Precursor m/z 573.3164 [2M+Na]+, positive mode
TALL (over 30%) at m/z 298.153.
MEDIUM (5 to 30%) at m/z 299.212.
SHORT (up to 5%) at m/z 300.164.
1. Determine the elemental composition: C15H21N3O2
2. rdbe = 7
3. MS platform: Bruker timsTOF Pro 2
4. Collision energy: 20 eV
5. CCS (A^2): 240.6
